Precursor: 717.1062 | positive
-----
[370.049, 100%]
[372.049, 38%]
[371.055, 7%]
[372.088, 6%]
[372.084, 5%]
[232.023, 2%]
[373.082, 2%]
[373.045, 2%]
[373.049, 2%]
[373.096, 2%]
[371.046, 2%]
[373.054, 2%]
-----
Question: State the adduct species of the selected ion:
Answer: [2M+Na]+
Question: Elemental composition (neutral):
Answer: C14H18ClNO5S
Question: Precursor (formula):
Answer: C28H36Cl2N2NaO10S2+
Question: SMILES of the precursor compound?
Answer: CC(c1ccc(Cl)cc1)N(C)C(=O)CS(=O)(=O)C(C)C(=O)O
Question: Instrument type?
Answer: Bruker timsTOF Pro 2
Question: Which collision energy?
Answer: stepped 20/40/60 eV
Question: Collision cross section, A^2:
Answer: 245.1
